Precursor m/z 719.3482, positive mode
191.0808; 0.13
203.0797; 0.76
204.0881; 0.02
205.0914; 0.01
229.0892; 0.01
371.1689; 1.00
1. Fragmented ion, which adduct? [2M+Na]+
2. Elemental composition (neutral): C17H24N4O4
3. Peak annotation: 371.1689 C17H24N4NaO4+, 203.0797 C9H12N2NaO2+, 191.0808 C10H11N2O2+
4. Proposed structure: CNC(=O)C1CC(=O)N(C2CN(C(=O)c3nc(C(C)C)oc3C)C2)C1
5. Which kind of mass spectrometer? Bruker timsTOF Pro 2
6. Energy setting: 60 eV
7. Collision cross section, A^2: 264.9
